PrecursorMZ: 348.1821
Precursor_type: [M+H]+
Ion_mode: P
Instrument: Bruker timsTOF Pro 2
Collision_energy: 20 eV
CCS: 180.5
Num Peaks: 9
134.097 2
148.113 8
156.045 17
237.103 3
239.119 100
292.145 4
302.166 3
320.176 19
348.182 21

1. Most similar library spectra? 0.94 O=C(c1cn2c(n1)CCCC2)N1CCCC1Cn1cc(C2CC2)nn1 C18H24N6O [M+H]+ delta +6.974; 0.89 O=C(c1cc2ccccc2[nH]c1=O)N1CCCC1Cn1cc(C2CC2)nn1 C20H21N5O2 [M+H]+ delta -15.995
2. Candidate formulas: C20H21N5O (+0.6 ppm), C9H24ClF2N9O (-3.5 ppm), C10H27FN5O5P (+4.1 ppm), C18H26N3O2P (-4.1 ppm), C19H26ClN3O (-4.7 ppm); 41 CHNOPSFCl formulas within 10 ppm
3. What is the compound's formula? C20H21N5O
4. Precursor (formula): C20H22N5O+
5. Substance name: 8-[(2S)-2-[(4-cyclopropyl-1H-1,2,3-triazol-1-yl)methyl]pyrrolidine-1-carbonyl]quinoline
6. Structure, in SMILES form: O=C(c1cccc2cccnc12)N1CCCC1Cn1cc(C2CC2)nn1
